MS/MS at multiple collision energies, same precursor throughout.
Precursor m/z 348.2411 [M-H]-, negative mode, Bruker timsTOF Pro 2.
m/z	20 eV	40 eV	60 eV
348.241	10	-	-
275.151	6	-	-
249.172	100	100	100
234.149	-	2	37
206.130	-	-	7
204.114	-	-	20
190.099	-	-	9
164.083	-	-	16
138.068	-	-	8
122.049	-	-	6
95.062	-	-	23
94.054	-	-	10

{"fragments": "249.172 C13H21N4O-, 204.114 C11H14N3O-, 164.083 C8H10N3O-, 95.062 C5H7N2-", "formula": "C18H31N5O2", "smiles": "CCc1nc(C(=O)N2CCCC(C(C)NC(=O)NC(C)(C)C)C2)c[nH]1", "name": "3-tert-butyl-1-{1-[1-(2-ethyl-1H-imidazole-4-carbonyl)piperidin-3-yl]ethyl}urea"}
